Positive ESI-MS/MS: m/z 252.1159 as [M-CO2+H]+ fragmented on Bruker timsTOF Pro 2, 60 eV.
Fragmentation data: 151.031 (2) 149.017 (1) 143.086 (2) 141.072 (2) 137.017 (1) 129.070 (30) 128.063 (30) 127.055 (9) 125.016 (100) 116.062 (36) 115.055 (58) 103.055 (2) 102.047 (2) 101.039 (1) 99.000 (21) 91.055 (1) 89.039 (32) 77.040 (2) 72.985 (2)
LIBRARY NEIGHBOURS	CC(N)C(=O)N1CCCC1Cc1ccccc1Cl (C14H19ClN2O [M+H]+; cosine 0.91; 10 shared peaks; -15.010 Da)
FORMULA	C15H18ClNO3
SMILES	CC(C(=O)O)C(=O)N1CCCCC1c1cccc(Cl)c1
